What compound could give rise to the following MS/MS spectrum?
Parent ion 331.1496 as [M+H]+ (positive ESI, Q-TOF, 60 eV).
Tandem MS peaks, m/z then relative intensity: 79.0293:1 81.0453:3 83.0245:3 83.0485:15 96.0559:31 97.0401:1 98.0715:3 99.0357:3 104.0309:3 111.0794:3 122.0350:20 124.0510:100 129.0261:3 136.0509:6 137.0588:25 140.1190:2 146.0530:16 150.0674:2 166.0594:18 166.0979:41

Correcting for [M+H]+, the parent compound comes out at 331.1496 - 1.0073 = 330.1423 Da.
Formula: C13H17F3N6O, +2.2 ppm, RDBE 7 (one of 56 candidates at 10 ppm).
Product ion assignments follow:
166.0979 C8H12N3O+, loss of C5H6F3N3
166.0594 C5H7F3N3+, loss of C8H11N3O
146.0530 C5H6F2N3+, loss of C8H12FN3O
136.0509 C6H6N3O+, loss of C7H12F3N3
124.0510 C5H6N3O+, loss of C8H12F3N3
122.0350 C5H4N3O+, loss of C8H14F3N3
96.0559 C4H6N3+, loss of C9H12F3N3O
Substructures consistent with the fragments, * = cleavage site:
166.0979 *C(=O)Nc1cc(CCC)nn1C
166.0594 *Nc1ccn(CC(F)(F)F)n1
136.0509 *Cc1cc(NC(*)=O)n(C)n1
We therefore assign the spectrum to CCCc1cc(NC(=O)Nc2ccn(CC(F)(F)F)n2)n(C)n1, a compound of formula C13H17F3N6O.
